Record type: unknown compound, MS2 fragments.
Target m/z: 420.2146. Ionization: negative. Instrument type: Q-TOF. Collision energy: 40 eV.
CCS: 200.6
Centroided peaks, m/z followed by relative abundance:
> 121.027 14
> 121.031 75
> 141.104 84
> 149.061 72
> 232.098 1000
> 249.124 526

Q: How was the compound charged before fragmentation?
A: [M+HCOO]-
Q: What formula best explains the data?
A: C20H29N3O4
Q: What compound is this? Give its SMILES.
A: O=C(CCNC(=O)NC1CCCCC1)NCCc1ccc2c(c1)OCCO2
